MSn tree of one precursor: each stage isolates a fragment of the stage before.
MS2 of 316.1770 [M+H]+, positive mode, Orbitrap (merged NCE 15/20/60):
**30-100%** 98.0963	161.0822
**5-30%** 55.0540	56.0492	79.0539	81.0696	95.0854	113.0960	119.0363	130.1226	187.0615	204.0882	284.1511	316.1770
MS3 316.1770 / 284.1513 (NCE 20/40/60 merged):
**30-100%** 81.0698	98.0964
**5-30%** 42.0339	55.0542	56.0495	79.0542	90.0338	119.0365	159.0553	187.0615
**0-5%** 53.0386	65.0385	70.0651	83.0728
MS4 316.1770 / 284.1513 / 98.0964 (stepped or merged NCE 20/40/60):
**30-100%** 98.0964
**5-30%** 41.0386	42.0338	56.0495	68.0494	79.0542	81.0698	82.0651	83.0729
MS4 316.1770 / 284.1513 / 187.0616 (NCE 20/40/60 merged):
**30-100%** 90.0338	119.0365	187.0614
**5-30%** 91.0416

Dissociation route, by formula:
C16H22N5O2+, minus CH4O gives C15H18N5O+, minus C9H6N4O gives C6H12N+
C16H22N5O2+, minus CH4O gives C15H18N5O+, minus C6H11N gives C9H7N4O+
Molecular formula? C16H21N5O2. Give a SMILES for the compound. COCCC1(CNC(=O)Nc2cccc(-n3ccnn3)c2)CC1.
